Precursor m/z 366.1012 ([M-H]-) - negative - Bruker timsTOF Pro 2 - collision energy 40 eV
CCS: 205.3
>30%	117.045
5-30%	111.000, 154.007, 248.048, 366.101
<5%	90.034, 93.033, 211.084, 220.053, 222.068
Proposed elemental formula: C20H18ClN3O2. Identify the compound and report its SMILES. N#Cc1ccc(NC(=O)C2CCN(C(=O)c3ccc(Cl)cc3)CC2)cc1.
